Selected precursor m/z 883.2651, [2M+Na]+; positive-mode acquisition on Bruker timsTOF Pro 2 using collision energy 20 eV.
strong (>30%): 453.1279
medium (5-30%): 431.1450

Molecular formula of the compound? C22H18N6O4
Number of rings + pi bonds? 17
